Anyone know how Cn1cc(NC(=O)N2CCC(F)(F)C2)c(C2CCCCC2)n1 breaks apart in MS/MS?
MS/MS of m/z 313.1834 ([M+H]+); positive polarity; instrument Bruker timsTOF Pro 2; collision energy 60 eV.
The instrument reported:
69.0459 : 0.08 C3H5N2+
81.0455 : 0.13
82.0532 : 0.08 C4H6N2+
83.0864 : 0.12 C6H11+
96.0562 : 0.08
97.0404 : 0.08 C4H5N2O+
107.0246 : 0.06 C5H3N2O+
108.0624 : 0.04 C4H8F2N+
124.0512 : 1.00 C5H6N3O+
136.0519 : 0.09 C6H6N3O+
206.1297 : 0.17 C11H16N3O+
